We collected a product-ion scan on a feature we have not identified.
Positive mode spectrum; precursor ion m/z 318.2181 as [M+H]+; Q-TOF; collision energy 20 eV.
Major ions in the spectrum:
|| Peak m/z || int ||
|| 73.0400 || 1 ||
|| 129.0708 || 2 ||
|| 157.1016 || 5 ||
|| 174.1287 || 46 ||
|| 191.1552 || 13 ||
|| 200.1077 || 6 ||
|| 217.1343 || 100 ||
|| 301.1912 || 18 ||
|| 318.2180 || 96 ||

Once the [M+H]+ adduct is accounted for, M = 318.2181 - 1.0073 = 317.2108 Da.
Tolerance 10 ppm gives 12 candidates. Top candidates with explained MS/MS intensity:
C18H27N3O2 +1.6 ppm, 100%
C8H25F2N9O2 +2.8 ppm, 74%
C11H24FN9O +6.4 ppm, 99%
Tie-break: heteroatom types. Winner C18H27N3O2 (+1.6 ppm, RDBE 7); runner-up C11H24FN9O needs more element kinds.
Breaking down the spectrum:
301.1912 C18H25N2O2+, loss of ammonia (H3N)
217.1343 C13H17N2O+, loss of C5H11NO
200.1077 C13H14NO+, loss of C5H14N2O
191.1552 C12H19N2+, loss of C6H9NO2
174.1287 C12H16N+, loss of C6H12N2O2
157.1016 C12H13+, loss of C6H15N3O2
For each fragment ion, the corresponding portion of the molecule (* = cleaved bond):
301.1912 *CC1(c2ccccc2)CCN(C(=O)NC2CCCOC2)CC1
217.1343 *C(=O)N1CCC(CN)(c2ccccc2)CC1
200.1077 *CC1(c2ccccc2)CCN(C(*)=O)CC1
191.1552 *N1CCC(CN)(c2ccccc2)CC1
ID: NCC1(c2ccccc2)CCN(C(=O)NC2CCCOC2)CC1  FORMULA: C18H27N3O2
